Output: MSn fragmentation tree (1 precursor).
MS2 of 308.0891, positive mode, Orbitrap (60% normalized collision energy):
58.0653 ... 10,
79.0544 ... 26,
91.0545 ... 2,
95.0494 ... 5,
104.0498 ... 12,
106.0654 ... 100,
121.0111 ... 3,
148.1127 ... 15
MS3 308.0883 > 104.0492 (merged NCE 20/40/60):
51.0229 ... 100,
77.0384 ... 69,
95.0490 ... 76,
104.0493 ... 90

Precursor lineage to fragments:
C14H18N3OS2+ -(C7H12N2OS2)-> C7H6N+
{"adduct": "[M+H]+", "formula": "C14H17N3OS2", "smiles": "Cc1nnc(SC(C(=O)NC(C)C)c2ccccc2)s1"}
